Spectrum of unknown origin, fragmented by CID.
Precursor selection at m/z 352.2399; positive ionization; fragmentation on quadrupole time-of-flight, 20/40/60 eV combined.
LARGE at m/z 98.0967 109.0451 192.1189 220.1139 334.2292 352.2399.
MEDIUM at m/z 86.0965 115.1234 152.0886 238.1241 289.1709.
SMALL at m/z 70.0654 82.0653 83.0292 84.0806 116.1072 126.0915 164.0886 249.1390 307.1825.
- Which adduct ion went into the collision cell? [M+H]+
- Best-fit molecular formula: C19H30FN3O2
- Structural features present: amide, alcohol, tertiary amine, benzene ring, piperidine, aryl fluoride
- Top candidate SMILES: CN(C)CC(C)(O)CNC(=O)C1CCCN(Cc2cccc(F)c2)C1
